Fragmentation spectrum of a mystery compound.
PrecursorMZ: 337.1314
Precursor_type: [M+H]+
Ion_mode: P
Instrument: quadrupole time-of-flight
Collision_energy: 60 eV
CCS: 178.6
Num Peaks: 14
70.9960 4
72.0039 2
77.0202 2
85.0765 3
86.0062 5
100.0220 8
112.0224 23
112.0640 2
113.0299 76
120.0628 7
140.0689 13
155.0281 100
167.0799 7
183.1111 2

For [M+H]+ the neutral molecule weighs 337.1314 - 1.0073 = 336.1241.
The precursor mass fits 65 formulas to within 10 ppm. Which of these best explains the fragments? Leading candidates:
C13H19F3N4OS +2.8 ppm, 100%
C15H20N4O3S -4.4 ppm, 100%
C10H17F5N4O3 +6.1 ppm, 100%
Fragment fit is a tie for C13H19F3N4OS and C15H20N4O3S. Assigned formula C13H19F3N4OS (+2.8 ppm, RDBE 5).
So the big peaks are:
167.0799 C6H10F3N2+, loss of C7H10N2OS
155.0281 C6H7N2OS+, loss of C7H13F3N2
140.0689 C5H9F3N+, loss of C8H11N3OS
120.0628 C5H8F2N+, loss of C8H12FN3OS
100.0220 C4H6NS+, loss of C9H14F3N3O
86.0062 C3H4NS+, loss of C10H16F3N3O
The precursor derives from N-[(2-methyl-1,3-thiazol-5-yl)methyl]-4-(1,1,1-trifluoropropan-2-yl)piperazine-1-carboxamide (C13H19F3N4OS), SMILES Cc1ncc(CNC(=O)N2CCN(C(C)C(F)(F)F)CC2)s1.
